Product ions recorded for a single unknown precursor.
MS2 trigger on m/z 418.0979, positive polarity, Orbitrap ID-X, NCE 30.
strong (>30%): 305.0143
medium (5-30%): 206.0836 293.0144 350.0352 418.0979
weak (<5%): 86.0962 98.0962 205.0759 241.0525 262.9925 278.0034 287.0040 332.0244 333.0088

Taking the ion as [M+H]+, the neutral mass is 418.0979 - 1.0073 = 417.0906 Da.
109 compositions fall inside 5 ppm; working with C20H20ClN3O3S (-1.8 ppm; RDBE 12).
Fragment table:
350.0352 C15H13ClN3O3S+, loss of C5H8
305.0143 C14H10ClN2O2S+, loss of C6H11NO
293.0144 C13H10ClN2O2S+, loss of C7H11NO
278.0034 C13H9ClNO2S+, loss of C7H12N2O
262.9925 C13H8ClO2S+, loss of C7H13N3O
205.0759 C14H9N2+, loss of C6H12ClNO3S
98.0962 C6H12N+, loss of C14H9ClN2O3S
For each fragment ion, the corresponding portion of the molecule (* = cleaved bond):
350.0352 *NC(=O)CN1N=C(c2ccccc2)c2cc(Cl)ccc2S1(=O)=O
305.0143 *CN1N=C(c2ccccc2)c2cc(Cl)ccc2S1(=O)=O
293.0144 *N1N=C(c2ccccc2)c2cc(Cl)ccc2S1(=O)=O
278.0034 *N=C(c1ccccc1)c1cc(Cl)ccc1S(*)(=O)=O
Result: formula C20H20ClN3O3S, SMILES O=C(CN1N=C(c2ccccc2)c2cc(Cl)ccc2S1(=O)=O)NC1CCCC1
